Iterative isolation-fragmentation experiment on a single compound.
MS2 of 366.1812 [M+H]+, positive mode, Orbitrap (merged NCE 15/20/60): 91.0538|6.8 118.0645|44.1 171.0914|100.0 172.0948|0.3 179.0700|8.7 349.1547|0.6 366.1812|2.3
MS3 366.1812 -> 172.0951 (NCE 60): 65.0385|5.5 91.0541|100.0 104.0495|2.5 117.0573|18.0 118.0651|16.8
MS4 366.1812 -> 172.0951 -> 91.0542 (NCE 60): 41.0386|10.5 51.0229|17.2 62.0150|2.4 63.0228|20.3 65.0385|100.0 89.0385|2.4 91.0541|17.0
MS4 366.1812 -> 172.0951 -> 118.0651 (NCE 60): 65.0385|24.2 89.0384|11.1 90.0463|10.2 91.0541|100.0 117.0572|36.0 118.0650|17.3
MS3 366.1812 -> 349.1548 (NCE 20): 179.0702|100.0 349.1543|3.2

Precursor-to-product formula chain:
C21H24N3O3+ -(H3N)-> C21H21N2O3+
FORMULA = C21H23N3O3
SMILES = COC(=O)c1cc(CNC(C)c2ncc(-c3ccccc3)[nH]2)ccc1OC
